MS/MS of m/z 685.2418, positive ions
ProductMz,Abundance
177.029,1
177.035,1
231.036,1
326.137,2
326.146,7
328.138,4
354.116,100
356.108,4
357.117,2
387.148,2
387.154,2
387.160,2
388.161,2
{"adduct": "[2M+Na]+", "formula": "C16H18FN5S", "fragments": "354.116 C16H18FN5NaS+", "smiles": "C=CCn1c(C)nnc1SCc1nc2cc(F)ccc2n1CC", "instrument": "Bruker timsTOF Pro 2", "collision_energy": "40 eV", "ccs": "243.7"}
